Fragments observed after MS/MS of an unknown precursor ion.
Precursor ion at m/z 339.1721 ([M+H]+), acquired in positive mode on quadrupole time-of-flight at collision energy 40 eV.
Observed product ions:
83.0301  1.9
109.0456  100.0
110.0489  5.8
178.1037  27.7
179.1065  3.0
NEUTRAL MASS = 338.1642
PRECURSOR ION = C17H24FN2O4+
FRAGMENTS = 178.1037 C11H13FN+, 109.0456 C7H6F+
DIAGNOSTIC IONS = 109.0456 = fluorobenzyl
FORMULA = C17H23FN2O4
RDBE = 7
GROUPS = ester; amide; methoxy; tertiary amine; benzene ring; pyrrolidine; aryl fluoride
SMILES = COC(=O)C(CNC(=O)C1CCCN1Cc1ccc(F)cc1)OC
